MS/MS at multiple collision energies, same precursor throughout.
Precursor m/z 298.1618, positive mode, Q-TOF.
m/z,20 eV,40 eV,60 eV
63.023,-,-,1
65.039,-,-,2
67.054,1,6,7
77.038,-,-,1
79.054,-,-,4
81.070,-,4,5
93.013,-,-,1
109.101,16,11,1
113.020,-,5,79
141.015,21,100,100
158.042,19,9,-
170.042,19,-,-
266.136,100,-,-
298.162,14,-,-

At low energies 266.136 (C15H18F2NO+) dominates the spectrum; 141.015 (C7H3F2O+) does so at high energies.
Which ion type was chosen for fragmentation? [M+H]+
Give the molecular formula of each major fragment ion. 266.136 C15H18F2NO+, 170.042 C8H6F2NO+, 158.042 C7H6F2NO+, 141.015 C7H3F2O+, 113.020 C6H3F2+, 109.101 C8H13+
Empirical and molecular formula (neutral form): C16H21F2NO2
Record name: 2,5-difluoro-N-{[1-(2-methoxyethyl)cyclopentyl]methyl}benzamide
Structure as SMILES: COCCC1(CNC(=O)c2cc(F)ccc2F)CCCC1
